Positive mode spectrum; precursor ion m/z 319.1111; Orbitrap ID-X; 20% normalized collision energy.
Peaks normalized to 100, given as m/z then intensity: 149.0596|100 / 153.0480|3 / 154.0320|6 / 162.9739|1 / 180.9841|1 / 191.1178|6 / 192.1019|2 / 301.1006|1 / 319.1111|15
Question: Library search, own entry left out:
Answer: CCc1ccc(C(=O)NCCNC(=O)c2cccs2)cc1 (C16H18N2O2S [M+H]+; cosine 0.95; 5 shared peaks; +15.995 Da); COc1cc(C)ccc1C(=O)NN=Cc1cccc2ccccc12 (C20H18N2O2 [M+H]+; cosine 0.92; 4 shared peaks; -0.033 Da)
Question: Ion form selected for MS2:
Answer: [M+H]+
Question: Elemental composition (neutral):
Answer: C16H18N2O3S
Question: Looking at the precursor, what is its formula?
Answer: C16H19N2O3S+
Question: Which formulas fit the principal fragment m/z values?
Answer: 191.1178 C11H15N2O+; 154.0320 C7H8NOS+; 153.0480 C7H9N2S+; 149.0596 C9H9O2+
Question: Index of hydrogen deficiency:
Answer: 9
Question: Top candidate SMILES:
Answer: COc1c(C)cccc1C(=O)NCCNC(=O)c1cccs1
